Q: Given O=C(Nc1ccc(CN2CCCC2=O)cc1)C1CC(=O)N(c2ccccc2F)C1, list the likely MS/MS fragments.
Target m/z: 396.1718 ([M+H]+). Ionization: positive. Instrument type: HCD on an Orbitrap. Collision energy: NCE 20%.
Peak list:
ms2 <- data.frame(m_z = c(98.0601, 106.0652, 160.0759, 188.0709, 311.1198, 396.1721),
  i = c(741, 78, 57, 78, 1000, 31),
  label = c("C5H8NO+", "C7H8N+", "C10H10NO+", "C11H10NO2+", "C18H16FN2O2+", "C22H23FN3O3+"))
